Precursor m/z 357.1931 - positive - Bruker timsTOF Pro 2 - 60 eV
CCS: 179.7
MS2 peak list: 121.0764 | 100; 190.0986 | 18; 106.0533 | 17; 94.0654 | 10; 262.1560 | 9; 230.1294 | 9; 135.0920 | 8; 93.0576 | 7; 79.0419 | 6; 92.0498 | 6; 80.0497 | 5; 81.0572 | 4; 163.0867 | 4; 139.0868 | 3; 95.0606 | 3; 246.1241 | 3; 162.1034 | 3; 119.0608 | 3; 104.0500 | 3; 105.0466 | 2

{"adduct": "[M+H]+", "neutral_mass": "356.1848", "precursor_ion": "C19H25N4O3+", "formula": "C19H24N4O3", "name": "2-[(2S,4R)-4-methoxy-2-[(pyridin-3-yloxy)methyl]pyrrolidine-1-carbonyl]-N,N-dimethylpyridin-4-amine", "smiles": "COC1CC(COc2cccnc2)N(C(=O)c2cc(N(C)C)ccn2)C1"}
